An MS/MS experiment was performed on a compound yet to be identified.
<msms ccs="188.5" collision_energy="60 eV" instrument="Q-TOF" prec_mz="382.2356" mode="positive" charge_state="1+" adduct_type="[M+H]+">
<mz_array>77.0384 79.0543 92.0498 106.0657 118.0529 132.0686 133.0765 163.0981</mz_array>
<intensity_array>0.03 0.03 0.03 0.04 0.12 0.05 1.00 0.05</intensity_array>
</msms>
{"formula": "C20H27N7O", "smiles": "CNC(=O)c1nc(C)c(C)c(N2CCC(NCc3cc(C#N)n(C)c3C)C2)n1"}
